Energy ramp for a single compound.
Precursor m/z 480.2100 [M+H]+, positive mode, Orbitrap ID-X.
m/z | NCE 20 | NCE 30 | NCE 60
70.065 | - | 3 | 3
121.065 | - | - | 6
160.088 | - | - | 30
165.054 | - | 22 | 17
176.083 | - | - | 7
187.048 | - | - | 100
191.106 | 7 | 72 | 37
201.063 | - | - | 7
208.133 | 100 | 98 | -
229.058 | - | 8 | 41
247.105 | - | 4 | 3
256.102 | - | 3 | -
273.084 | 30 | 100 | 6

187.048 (C8H6F3N2+) becomes the base peak at high energy, while 208.133 (C12H18NO2+) holds that role at low energy.
fragments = 273.084 C12H12F3N2O2+; 229.058 C10H8F3N2O+; 208.133 C12H18NO2+; 191.106 C12H15O2+; 187.048 C8H6F3N2+
formula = C24H28F3N3O4
smiles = COc1ccc(C2CCCN2C(=O)Nc2cc(C(F)(F)F)ccc2N2CCOCC2)cc1OC
